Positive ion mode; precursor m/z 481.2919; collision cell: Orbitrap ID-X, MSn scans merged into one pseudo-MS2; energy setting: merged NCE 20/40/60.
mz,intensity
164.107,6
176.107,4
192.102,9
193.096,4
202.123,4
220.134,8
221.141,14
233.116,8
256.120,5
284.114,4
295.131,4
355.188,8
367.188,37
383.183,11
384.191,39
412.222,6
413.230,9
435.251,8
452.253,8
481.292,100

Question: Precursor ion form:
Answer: [M+H]+
Question: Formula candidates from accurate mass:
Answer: C26H36N6O3 (-0.6 ppm), C28H39F3O3 (-1.1 ppm), C25H41ClN4O3 (-4.4 ppm); 56 CHNOPSFCl formulas within 5 ppm
Question: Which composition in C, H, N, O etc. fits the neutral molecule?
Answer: C26H36N6O3
Question: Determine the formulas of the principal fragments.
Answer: 384.191 C19H24N6O3+, 367.188 C19H23N6O2+, 221.141 C13H19NO2+
Question: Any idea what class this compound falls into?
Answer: Piperidines / Phenylpiperidines
Question: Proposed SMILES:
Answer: CCOc1cc(N2CCC(O)CC2)ccc1Nc1ncc2c(n1)N(C1CCCC1)CCC(=O)N2C
Question: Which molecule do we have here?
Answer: Mps1-IN-2
